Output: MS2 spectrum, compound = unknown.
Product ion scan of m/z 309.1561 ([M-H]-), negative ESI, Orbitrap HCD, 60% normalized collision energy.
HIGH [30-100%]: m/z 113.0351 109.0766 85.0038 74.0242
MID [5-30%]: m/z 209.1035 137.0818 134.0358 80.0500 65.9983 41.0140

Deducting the [M-H]- adduct from the precursor gives 309.1561 + 1.0073 = 310.1634 Da.
10 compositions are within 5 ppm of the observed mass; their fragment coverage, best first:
C14H22N4O4 -2.3 ppm, 96%
C9H23ClN8O2 +0.4 ppm, 87%
C13H25F2N2O2P +3.9 ppm, 87%
C12H24F2N4OS -1.7 ppm, 34%
Fragments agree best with C14H22N4O4, which has 6 rings plus double bonds and a -2.3 ppm error.
Top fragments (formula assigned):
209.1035 C9H13N4O2-, loss of C5H8O2
134.0358 C6H4N3O-, loss of C8H17NO3
80.0500 C5H6N-, loss of C9H15N3O4
74.0242 C2H4NO2-, loss of C12H17N3O2
65.9983 C3NO-, loss of C11H21N3O3
Solution: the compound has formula C14H22N4O4 and SMILES CCCOCC(=O)N1CCCC1c1n[nH]nc1C(=O)OCC.
